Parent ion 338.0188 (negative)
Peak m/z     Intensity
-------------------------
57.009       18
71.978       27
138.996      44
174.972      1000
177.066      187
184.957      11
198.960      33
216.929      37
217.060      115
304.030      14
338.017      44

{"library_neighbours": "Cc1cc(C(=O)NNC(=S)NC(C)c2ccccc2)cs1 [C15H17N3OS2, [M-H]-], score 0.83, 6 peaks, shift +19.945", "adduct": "[M-H]-", "candidate_formulas": "C20H6FN3S (-1.7 ppm), C14H14ClN3OS2 (-1.8 ppm), C15H15ClNO2PS (+3.3 ppm); 56 CHNOPSFCl formulas within 5 ppm", "formula": "C14H14ClN3OS2", "fragments": "216.929 C6H2ClN2OS2-; 174.972 C5H4ClN2OS-", "instrument": "Orbitrap ID-X", "collision_energy": "NCE 20%"}
